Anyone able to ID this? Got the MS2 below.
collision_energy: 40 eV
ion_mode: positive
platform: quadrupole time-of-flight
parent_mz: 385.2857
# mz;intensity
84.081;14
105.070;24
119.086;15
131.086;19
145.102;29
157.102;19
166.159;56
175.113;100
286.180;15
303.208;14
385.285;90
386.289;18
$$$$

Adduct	[M+H]+
Neutral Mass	384.2777
Precursor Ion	C24H37N2O2+
Diagnostic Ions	84.081 = tetrahydropyridinium (piperidine type)
Formula	C24H36N2O2
Rdbe	8
Smiles	C1CC(C(=O)NC2CCN(C3CCCCC3)CC2)(c2ccc(C)cc2)CCO1
